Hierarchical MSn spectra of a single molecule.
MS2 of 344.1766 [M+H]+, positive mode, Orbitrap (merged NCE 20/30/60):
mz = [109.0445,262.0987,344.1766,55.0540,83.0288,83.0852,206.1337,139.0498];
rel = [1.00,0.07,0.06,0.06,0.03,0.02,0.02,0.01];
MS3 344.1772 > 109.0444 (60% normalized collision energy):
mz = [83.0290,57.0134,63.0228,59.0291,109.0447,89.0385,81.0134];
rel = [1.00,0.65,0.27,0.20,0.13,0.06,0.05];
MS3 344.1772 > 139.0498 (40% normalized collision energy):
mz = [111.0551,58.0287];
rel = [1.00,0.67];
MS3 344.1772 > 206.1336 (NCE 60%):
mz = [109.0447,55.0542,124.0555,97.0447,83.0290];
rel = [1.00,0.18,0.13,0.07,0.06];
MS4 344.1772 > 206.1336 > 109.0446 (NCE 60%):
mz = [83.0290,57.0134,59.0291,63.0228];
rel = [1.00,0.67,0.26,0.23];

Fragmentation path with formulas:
C19H23FN3O2+ -(C12H17N3O2)-> C7H6F+
C19H23FN3O2+ -(C13H16FN)-> C6H7N2O2+
C19H23FN3O2+ -(C6H6N2O2)-> C13H17FN+ -(C6H11N)-> C7H6F+
Q: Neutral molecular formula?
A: C19H22FN3O2
Q: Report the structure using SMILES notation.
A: Cn1nc(C(=O)N(Cc2ccccc2F)C2CCCCC2)ccc1=O
